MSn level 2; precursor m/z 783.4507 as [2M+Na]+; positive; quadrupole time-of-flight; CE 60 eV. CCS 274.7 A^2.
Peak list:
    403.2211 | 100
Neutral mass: 380.2311
Suggest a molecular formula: C20H32N2O5
Which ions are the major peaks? 403.2211 C20H32N2NaO5+
